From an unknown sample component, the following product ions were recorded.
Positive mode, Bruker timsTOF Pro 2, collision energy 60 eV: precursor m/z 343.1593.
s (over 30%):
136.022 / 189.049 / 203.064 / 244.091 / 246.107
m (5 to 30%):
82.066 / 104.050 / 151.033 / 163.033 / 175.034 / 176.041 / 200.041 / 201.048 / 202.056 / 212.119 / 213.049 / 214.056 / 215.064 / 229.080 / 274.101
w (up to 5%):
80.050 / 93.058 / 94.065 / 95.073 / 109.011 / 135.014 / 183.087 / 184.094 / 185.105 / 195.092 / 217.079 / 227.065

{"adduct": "[M+H]+", "formula": "C18H22N4OS", "smiles": "NC1(C(=O)N2CCC(c3nc(-c4ccncc4)cs3)CC2)CCC1"}
